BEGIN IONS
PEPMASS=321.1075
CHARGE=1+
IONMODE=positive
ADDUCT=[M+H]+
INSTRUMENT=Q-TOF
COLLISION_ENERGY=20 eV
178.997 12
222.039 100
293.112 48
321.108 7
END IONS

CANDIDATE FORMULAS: C10H17ClN6O4 (+0.8 ppm), C16H17FN2O2S (+2.3 ppm), C10H20Cl2F2N4O (+6.2 ppm), C18H18ClFO2 (+7.1 ppm); 71 CHNOPSFCl formulas within 10 ppm
FORMULA: C16H17FN2O2S
PRECURSOR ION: C16H18FN2O2S+
FRAGMENTS: 293.112 C15H18FN2OS+; 222.039 C11H9FNOS+; 178.997 C9H4FOS+
RDBE: 9
SMILES: CCCC1C(=O)NCCN1C(=O)c1cc2cc(F)ccc2s1
